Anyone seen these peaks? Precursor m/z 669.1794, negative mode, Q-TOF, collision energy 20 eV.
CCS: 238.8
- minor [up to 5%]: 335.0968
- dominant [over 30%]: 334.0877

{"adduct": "[2M-H]-", "formula": "C15H17N3O4S"}
